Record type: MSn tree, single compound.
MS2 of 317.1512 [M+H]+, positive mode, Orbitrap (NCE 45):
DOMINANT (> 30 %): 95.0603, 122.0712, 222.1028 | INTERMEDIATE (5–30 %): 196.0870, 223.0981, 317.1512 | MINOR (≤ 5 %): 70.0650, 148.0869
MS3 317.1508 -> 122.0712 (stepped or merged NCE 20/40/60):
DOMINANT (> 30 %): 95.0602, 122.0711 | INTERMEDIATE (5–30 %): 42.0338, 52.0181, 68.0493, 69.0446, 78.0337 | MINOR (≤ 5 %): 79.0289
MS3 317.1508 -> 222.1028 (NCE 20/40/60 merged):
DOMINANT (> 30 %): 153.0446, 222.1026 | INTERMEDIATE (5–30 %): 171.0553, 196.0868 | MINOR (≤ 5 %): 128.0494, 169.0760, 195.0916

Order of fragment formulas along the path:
C18H17N6+ -(C12H9N3)-> C6H8N3+
C18H17N6+ -(C4H5N3)-> C14H12N3+
{"formula": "C18H16N6", "smiles": "N#Cc1cc2ccccc2nc1N1CCN(c2ccncn2)CC1"}
